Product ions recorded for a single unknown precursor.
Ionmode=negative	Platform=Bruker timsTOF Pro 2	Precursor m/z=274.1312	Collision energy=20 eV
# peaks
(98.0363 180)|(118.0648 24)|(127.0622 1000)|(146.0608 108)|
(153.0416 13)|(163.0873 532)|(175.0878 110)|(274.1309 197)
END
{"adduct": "[M-H]-", "formula": "C13H17N5O2", "smiles": "CC(NC(=O)NCc1n[nH]c(=O)n1C)c1ccccc1"}
